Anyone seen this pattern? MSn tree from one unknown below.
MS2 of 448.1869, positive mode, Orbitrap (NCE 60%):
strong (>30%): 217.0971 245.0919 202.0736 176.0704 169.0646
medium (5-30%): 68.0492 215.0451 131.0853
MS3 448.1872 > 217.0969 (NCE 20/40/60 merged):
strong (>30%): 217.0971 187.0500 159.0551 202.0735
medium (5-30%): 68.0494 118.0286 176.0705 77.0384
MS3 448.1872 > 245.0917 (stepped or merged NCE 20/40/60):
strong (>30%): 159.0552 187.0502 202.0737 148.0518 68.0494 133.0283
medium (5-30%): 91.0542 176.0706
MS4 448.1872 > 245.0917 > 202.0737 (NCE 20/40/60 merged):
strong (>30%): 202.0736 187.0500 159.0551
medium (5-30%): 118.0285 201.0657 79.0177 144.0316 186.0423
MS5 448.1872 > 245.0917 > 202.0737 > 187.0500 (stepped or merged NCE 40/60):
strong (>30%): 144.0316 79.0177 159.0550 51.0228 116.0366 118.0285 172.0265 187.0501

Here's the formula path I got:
C25H26N3O5+ -(C13H13NO3)-> C12H13N2O2+
C25H26N3O5+ -(C12H13NO2)-> C13H13N2O3+ -(C2H3O)-> C11H10N2O2+ -(CH3)-> C10H7N2O2+
- Precursor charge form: [M+H]+
- Composition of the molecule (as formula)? C25H25N3O5
- Which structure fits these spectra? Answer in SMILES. COc1ccc(OC)c(-c2cc(C(=O)N3CCC4(CC3)OC(=O)c3ccccc34)n(C)n2)c1
